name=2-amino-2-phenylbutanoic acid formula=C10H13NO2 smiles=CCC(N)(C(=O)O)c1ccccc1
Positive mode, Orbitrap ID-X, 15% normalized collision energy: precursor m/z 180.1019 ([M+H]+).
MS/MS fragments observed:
mass=57.0332, height=511 [C3H5O+]
mass=79.0539, height=25 [C6H7+]
mass=91.0539, height=250 [C7H7+]
mass=107.0489, height=999 [C7H7O+]
mass=117.0697, height=141 [C9H9+]
mass=119.0854, height=86 [C9H11+]
mass=135.0803, height=636 [C9H11O+]
mass=145.0647, height=82 [C10H9O+]
mass=163.0754, height=249 [C10H11O2+]
mass=180.1022, height=27 [C10H14NO2+]
